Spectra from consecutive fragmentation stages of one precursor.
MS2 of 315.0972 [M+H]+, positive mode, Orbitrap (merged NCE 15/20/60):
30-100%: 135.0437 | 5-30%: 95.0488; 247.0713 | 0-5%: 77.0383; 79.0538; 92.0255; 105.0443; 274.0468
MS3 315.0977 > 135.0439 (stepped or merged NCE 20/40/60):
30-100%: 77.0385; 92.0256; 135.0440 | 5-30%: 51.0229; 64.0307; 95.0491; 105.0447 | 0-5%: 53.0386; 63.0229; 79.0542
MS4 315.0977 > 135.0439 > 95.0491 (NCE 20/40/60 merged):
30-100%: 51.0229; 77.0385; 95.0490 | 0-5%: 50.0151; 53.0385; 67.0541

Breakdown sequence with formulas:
C16H15N2O5+ -(C8H8N2O3)-> C8H7O2+ -(C2O)-> C6H7O+
formula: C16H14N2O5
smiles: COc1ccccc1C(=O)NN1C(=O)C2C3C=CC(O3)C2C1=O
name: N-(3,5-dioxo-10-oxa-4-azatricyclo[5.2.1.0~2,6~]dec-8-en-4-yl)-2-methoxybenzamide
